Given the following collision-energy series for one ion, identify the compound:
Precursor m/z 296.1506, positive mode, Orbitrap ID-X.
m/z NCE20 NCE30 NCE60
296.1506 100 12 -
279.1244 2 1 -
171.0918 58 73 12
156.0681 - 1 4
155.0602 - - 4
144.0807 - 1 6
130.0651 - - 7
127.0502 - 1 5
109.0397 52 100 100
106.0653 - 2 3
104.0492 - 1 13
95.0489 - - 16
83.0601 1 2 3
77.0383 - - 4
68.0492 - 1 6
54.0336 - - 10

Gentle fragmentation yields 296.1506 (C16H18N5O+) as the main ion, while stronger fragmentation makes 109.0397 (C5H5N2O+) the main ion.
ADDUCT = [M+H]+
FRAGMENTS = 171.0918 C11H11N2+; 109.0397 C5H5N2O+; 54.0336 C3H4N+
FORMULA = C16H17N5O
SMILES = c1(CCNC(=O)c2ccnn2C)cnn(-c2ccccc2)c1
